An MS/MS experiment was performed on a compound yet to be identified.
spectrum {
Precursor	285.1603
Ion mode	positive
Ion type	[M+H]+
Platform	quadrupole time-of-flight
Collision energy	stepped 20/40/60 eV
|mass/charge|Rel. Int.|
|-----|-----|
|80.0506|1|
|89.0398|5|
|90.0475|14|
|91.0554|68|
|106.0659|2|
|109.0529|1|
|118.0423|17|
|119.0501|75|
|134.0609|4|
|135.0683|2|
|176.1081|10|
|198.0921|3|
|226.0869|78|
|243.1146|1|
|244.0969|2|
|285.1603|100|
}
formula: C17H20N2O2
smiles: Cc1ccc(OCc2cccc(C(=O)NC(C)C)c2)cn1
